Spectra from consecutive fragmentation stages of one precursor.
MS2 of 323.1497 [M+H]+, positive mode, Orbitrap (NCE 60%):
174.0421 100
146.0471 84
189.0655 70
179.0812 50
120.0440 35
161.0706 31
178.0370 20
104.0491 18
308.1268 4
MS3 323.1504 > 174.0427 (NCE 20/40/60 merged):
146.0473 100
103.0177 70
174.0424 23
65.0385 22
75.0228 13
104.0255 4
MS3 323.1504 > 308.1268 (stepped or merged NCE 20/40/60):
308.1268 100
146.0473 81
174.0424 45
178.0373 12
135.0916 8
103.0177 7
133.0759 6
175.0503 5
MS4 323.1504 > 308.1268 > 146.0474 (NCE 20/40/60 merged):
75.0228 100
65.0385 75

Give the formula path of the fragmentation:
C18H19N4O2+ -(C9H13N2)-> C9H6N2O2+
C18H19N4O2+ -(CH3)-> C17H16N4O2+ -(C9H10N2O)-> C8H6N2O+
Formula	C18H18N4O2
Smiles	COc1c2ccc(C(=O)N3CCCc4cnccc43)cc2nn1C
